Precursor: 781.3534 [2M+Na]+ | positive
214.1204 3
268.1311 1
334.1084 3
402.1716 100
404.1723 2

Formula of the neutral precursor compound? C20H29NO4S. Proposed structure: O=C(CCS(=O)(=O)C1CCCC1)NCc1ccccc1OC1CCCC1. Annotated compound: 3-(cyclopentanesulfonyl)-N-{[2-(cyclopentyloxy)phenyl]methyl}propanamide. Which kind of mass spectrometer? Bruker timsTOF Pro 2. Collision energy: 20/40/60 eV combined. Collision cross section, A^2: 275.3.
